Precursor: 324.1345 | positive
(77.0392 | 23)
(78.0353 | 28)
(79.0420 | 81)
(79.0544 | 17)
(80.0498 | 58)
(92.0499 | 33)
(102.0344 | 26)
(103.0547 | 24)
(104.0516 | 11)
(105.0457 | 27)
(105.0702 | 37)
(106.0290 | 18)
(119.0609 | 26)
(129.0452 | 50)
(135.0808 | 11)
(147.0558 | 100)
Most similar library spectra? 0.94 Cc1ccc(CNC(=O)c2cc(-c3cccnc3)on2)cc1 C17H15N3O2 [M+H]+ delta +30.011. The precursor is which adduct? [M+H]+. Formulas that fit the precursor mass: C18H17N3O3 (+0.7 ppm), C12H22ClF4NO2 (-0.9 ppm), C12H23Cl2N5O (-2.3 ppm), C12H18N7O2P (+3.9 ppm), C12H22ClN3O5 (+7.5 ppm); 44 CHNOPSFCl formulas within 10 ppm. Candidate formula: C18H17N3O3. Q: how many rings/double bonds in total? 12. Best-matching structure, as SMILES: COc1ccccc1C(C)NC(=O)c1cc(-c2cccnc2)on1. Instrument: Bruker timsTOF Pro 2. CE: 60 eV. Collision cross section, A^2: 191.8.
